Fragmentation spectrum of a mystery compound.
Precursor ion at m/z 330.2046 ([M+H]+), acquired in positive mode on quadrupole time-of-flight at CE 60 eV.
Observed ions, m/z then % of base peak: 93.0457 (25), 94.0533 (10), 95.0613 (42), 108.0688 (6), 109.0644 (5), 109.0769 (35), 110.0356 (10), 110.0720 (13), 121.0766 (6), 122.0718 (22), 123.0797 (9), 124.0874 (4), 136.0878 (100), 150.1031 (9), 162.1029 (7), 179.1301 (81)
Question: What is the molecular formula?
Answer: C16H23N7O
Question: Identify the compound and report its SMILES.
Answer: CCCn1cc(NC(=O)N2CCN(c3ccnc(C)n3)CC2)cn1
